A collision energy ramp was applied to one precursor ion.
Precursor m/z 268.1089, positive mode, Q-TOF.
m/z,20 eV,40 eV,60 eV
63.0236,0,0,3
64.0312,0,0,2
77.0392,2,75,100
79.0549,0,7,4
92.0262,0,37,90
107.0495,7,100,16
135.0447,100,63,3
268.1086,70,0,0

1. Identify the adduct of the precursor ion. [M+H]+
2. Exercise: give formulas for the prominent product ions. 107.0495 C7H7O+; 77.0392 C6H5+
3. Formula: C15H13N3O2
4. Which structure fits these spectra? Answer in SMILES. COc1cccc(-c2nc(-c3ncccc3C)no2)c1
